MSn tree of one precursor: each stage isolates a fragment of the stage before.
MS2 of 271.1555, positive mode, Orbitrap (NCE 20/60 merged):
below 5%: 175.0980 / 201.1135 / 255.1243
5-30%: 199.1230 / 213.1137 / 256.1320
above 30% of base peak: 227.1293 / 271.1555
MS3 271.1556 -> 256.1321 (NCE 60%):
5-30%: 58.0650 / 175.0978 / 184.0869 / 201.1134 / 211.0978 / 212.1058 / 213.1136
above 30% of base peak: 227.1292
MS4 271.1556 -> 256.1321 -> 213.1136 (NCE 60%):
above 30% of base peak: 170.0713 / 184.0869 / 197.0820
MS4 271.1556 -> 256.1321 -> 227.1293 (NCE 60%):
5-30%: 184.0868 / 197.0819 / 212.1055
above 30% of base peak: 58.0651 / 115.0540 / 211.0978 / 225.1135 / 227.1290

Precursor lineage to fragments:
C15H19N4O+ -(CH3)-> C14H16N4O+ -(C2H3O)-> C12H13N4+
C15H19N4O+ -(CH3)-> C14H16N4O+ -(CHO)-> C13H15N4+
adduct	[M+H-H2O]+
formula	C15H20N4O2
smiles	c1(OC)ccc(-c2[nH]ncc2C(=O)N(C)CCNC)cc1
